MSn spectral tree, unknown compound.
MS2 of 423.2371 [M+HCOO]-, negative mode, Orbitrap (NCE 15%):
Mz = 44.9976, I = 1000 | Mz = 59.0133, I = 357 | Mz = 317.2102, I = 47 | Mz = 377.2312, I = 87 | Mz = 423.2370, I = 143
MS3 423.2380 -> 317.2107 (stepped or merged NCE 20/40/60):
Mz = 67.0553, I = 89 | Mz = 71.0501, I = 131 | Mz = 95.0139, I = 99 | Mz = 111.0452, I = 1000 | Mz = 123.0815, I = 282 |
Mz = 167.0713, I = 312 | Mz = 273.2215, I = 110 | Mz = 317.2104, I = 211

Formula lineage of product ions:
C23H35O7- -(C3H6O4)-> C20H29O3-
FORMULA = C22H34O5
SMILES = C1CC(C)(C)C2C(OC(C)=O)CC(C)C(O)(CCC3=CC(=O)OC3)C2(C)C1
NAME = vitexilactone
MAIN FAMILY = Lamiaceae
